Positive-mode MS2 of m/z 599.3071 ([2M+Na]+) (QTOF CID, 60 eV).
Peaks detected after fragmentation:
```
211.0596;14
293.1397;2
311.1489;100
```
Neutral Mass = 288.1586
Precursor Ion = C30H40N8NaO4+
Fragments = 311.1489 C15H20N4NaO2+; 211.0596 C9H8N4NaO+
Formula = C15H20N4O2
Name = N-(1-hydroxy-2-methylpentan-2-yl)-1-phenyl-1H-1,2,4-triazole-3-carboxamide
Smiles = CCCC(C)(CO)NC(=O)c1ncn(-c2ccccc2)n1
